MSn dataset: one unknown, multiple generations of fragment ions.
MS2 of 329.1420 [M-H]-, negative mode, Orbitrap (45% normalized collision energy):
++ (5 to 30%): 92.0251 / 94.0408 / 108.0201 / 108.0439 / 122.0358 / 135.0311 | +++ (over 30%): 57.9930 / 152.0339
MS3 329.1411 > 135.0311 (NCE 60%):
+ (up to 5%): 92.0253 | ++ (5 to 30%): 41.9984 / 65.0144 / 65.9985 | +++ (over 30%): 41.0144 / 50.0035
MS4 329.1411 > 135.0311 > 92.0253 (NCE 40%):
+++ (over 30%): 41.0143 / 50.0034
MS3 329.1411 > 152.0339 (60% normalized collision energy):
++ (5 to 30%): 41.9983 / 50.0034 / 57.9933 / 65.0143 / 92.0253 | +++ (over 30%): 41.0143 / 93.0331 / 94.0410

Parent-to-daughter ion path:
C17H18FN4O2- -(C12H15FO)-> C5H3N4O- -(CHNO)-> C4H2N3-
C17H18FN4O2- -(C12H14F)-> C5H4N4O2-
{"formula": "C17H19FN4O2", "smiles": "O=C(NO)c1cnc(NC2(c3cccc(F)c3)CCCCC2)nc1"}
